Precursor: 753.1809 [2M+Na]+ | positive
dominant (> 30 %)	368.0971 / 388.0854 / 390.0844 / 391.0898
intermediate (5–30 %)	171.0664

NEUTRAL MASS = 365.0965
FORMULA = C17H20ClN3O2S
FRAGMENTS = 388.0854 C17H20ClN3NaO2S+
INSTRUMENT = Bruker timsTOF Pro 2
COLLISION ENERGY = 40 eV
CCS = 239.1
